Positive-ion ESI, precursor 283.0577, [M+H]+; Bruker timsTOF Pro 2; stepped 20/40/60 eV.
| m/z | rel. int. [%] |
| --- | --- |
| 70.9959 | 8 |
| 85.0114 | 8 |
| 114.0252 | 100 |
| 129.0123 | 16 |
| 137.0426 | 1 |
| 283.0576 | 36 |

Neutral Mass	282.0497
Candidate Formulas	C12H6N6O3 (+1.0 ppm), C7H9F3N6OS (-2.3 ppm), C12H14N2O2S2 (+2.7 ppm), C10H16FO4PS (+4.7 ppm), C6H14ClF3N4OS (-8.8 ppm); 54 CHNOPSFCl formulas within 10 ppm
Formula	C12H14N2O2S2
Fragments	114.0252 C4H6N2S+
Groups	sulfone; benzene ring
Smiles	Cc1ccc(S(=O)(=O)Cc2snnc2C)cc1C
